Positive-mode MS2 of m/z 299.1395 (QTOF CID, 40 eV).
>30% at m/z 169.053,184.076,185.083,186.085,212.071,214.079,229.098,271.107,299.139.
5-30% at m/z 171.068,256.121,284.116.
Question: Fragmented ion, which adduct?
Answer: [M+H]+
Question: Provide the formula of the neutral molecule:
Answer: C17H18N2O3
Question: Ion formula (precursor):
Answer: C17H19N2O3+
Question: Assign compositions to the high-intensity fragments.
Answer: 271.107 C15H15N2O3+; 256.121 C15H16N2O2+; 229.098 C13H13N2O2+; 212.071 C13H10NO2+; 185.083 C12H11NO+; 184.076 C12H10NO+; 171.068 C11H9NO+; 169.053 C11H7NO+
Question: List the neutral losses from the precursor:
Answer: C2H4 (ethylene) to 271.107
Question: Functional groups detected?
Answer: amide; methoxy; benzene ring; pyridine
Question: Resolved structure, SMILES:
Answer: COc1ccc(-c2cncc(C(=O)NC3CCOC3)c2)cc1
